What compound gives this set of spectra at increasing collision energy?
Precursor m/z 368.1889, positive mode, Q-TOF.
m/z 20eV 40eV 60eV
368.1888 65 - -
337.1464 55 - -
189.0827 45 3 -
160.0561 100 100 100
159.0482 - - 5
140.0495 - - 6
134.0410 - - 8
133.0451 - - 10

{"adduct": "[M+H]+", "fragments": "337.1464 C19H18FN4O+; 189.0827 C11H10FN2+; 160.0561 C10H7FN+", "formula": "C20H22FN5O", "smiles": "CN1C(=O)CC(CNCc2ccc(F)c3cccnc23)C1c1cnn(C)c1"}
